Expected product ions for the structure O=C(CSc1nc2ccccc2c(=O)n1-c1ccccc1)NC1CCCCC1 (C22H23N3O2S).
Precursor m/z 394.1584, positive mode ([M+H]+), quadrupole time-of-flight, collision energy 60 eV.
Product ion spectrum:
0-5%: 221.071 [C14H9N2O+], 164.017, 134.006, 234.079 | 5-30%: 148.022, 162.001 [C8H4NOS+], 77.039 [C6H5+], 150.001, 104.050, 105.034, 267.059 [C15H11N2OS+] | 30-100%: 132.045
CCS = 200.6
